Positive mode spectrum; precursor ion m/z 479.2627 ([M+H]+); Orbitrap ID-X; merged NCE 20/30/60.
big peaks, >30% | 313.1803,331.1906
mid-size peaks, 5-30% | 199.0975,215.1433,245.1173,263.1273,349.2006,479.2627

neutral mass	478.2567
candidate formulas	C26H38O8 (-2.6 ppm), C18H40ClFN4O7 (-3.2 ppm), C27H42O3S2 (-4.4 ppm), C27H36F2O5 (+4.9 ppm), C25H36F2N4OS (-4.9 ppm); 83 CHNOPSFCl formulas within 5 ppm
formula	C26H38O8
smiles	CC(=O)OC1C(OC(=O)C(C)C)C2(C)OC3(CCC2(C)C2CCCC4(CO4)C12C)COC(=O)C3
